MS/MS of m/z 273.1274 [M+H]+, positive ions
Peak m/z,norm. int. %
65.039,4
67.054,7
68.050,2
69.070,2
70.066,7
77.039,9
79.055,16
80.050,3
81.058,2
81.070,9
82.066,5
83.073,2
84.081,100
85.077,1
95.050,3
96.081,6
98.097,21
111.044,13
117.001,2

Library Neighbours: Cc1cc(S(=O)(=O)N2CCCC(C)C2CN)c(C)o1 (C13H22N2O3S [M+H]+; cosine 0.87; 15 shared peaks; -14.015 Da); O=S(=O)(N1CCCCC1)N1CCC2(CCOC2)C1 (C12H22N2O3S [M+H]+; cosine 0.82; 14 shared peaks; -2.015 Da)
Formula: C12H20N2O3S
Fragments: 98.097 C6H12N+; 84.081 C5H10N+; 79.055 C6H7+
Rdbe: 4
Smiles: Cc1cc(S(=O)(=O)NCC2CCCCN2)c(C)o1
Instrument: Bruker timsTOF Pro 2
Collision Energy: 60 eV
Ccs: 164.6
